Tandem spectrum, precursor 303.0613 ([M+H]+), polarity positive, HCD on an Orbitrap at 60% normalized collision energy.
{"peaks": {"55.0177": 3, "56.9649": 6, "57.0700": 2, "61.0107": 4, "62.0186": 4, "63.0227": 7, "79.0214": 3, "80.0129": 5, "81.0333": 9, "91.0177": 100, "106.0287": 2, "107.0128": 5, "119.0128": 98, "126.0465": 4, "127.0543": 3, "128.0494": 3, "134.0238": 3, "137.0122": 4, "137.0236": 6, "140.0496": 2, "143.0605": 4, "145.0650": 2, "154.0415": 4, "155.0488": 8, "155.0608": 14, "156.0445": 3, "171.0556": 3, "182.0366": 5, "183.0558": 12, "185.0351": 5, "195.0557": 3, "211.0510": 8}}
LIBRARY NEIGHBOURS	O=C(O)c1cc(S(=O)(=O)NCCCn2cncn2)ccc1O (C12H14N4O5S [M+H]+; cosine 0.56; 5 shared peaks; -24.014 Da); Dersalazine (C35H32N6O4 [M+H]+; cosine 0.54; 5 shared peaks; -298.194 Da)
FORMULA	C14H10N2O6
CLASS	Azobenzenes
GROUPS	carboxylic acid; phenol; benzene ring
SMILES	c1c(N=Nc2ccc(O)c(C(=O)O)c2)ccc(O)c1C(=O)O
NAME	Olsalazine
